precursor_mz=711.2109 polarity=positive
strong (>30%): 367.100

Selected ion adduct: [2M+Na]+. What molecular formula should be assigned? C17H17FN4OS. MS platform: Bruker timsTOF Pro 2. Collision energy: 20 eV. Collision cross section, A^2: 254.3.
